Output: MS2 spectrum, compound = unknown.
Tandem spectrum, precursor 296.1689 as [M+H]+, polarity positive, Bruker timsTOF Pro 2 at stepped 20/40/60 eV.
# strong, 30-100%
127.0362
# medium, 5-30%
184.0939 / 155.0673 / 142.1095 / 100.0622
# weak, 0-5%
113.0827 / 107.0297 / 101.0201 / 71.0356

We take [M+H]+, so the intact neutral weighs 296.1689 - 1.0073 = 295.1616 Da.
Got 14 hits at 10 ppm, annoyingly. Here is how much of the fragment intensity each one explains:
C9H25N7S2 +1.1 ppm, 97%
C11H20F3N5O -1.3 ppm, 23%
C14H19F2N5 +2.6 ppm, 100%
Fragment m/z 107.0297 (C7H4F+) is derivable from C14H19F2N5 only; C9H25N7S2 lacks the atoms for it.
C14H19F2N5 accounts for the largest share of fragment intensity and is selected (+2.6 ppm, RDBE 7).
Working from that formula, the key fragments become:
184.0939 C10H12F2N+, loss of C4H8N4
155.0673 C9H9F2+, loss of C5H11N5
142.1095 C5H12N5+, loss of C9H8F2
127.0362 C7H5F2+, loss of C7H15N5
100.0622 C2H6N5+, loss of C12H14F2
Fragment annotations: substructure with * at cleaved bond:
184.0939 *CNC(CC)c1cc(F)ccc1F
155.0673 *C(CC)c1cc(F)ccc1F
142.1095 *NCc1nnnn1C(C)C
127.0362 *C(*)c1cc(F)ccc1F
Candidate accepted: C(CC)(NCc1nnnn1C(C)C)c1cc(F)ccc1F, C14H19F2N5.
